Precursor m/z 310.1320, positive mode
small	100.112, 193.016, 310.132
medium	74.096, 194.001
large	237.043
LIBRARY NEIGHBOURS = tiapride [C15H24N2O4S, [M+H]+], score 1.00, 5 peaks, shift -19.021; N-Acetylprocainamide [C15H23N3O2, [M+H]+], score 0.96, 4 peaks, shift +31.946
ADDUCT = [M+H]+
FORMULA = C15H20ClN3O2
PRECURSOR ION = C15H21ClN3O2+
FRAGMENTS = 237.043 C11H10ClN2O2+, 194.001 C9H5ClNO2+, 74.096 C4H12N+
RDBE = 7
SMILES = CCN(CC)CCNC(=O)c1cc(C#N)c(Cl)cc1OC
INSTRUMENT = Orbitrap ID-X
COLLISION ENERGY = 30% (normalized)
